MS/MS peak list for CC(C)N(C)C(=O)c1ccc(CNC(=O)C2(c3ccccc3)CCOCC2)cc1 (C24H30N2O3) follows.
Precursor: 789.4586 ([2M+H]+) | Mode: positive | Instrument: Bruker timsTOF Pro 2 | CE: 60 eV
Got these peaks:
207.150  100 | 161.097  62 | 395.233  50 | 190.123  35 | 91.055  12 | 143.086  9 | 117.071  5 | 131.084  5 | 162.128  3 | 322.147  3 | 133.102  2 | 72.081  2
